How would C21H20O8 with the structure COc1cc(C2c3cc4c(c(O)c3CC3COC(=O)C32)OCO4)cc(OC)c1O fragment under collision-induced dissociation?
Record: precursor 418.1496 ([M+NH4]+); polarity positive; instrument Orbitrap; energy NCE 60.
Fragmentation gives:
mz_array: [68.9971, 91.0541, 105.0698, 115.0542, 117.0698, 129.0699, 131.0491, 133.0649, 143.0491, 145.0648, 159.0441, 161.0597, 171.0440, 173.0599, 175.0391, 188.0466, 189.0547, 201.0548, 203.0703]
intensity_array: [3, 4, 14, 9, 16, 3, 22, 2, 4, 100, 17, 5, 4, 46, 6, 2, 50, 14, 7]
ann: ["C3HO2+", "C7H7+", "C8H9+", "C9H7+", null, null, "C9H7O+", "C9H9O+", "C10H7O+", "C10H9O+", "C10H7O2+", "C10H9O2+", "C11H7O2+", "C11H9O2+", "C10H7O3+", "C11H8O3+", "C11H9O3+", "C12H9O3+", "C12H11O3+"]
